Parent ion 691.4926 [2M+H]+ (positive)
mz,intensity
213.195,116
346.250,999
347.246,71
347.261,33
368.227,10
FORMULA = C20H31N3O2
SMILES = CC(C)CC1(CNC(=O)CNC(=O)NCc2ccccc2)CCCC1
INSTRUMENT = Bruker timsTOF Pro 2
COLLISION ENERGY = 20 eV
CCS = 269.2
